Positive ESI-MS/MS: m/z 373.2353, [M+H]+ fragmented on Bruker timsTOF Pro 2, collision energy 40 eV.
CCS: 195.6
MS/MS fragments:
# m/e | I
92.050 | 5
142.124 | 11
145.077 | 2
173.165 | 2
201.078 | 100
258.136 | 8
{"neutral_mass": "372.2274", "fragments": "258.136 C13H16N5O+, 201.078 C10H9N4O+, 142.124 C8H16NO+, 92.050 C6H6N+", "formula": "C19H28N6O2", "rdbe": "9", "groups": "tertiary amine, urea, pyridine, morpholine, pyrazole", "smiles": "Cc1ccnc(-n2nccc2NC(=O)N(C)CCN2CC(C)OC(C)C2)c1"}
